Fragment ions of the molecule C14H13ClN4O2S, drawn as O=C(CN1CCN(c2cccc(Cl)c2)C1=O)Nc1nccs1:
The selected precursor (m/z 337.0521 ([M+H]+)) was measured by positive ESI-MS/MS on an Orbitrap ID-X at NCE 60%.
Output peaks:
Dominant [> 30 %]: 56.0494 [C3H6N+]; 209.0475 [C10H10ClN2O+] | Intermediate [5–30 %]: 164.0261 [C9H7ClN+]; 181.0527 [C9H10ClN2+] | Minor [≤ 5 %]: 44.0494 [C2H6N+]; 101.0166 [C3H5N2S+]; 138.0103 [C7H5ClN+]; 152.0260 [C8H7ClN+]
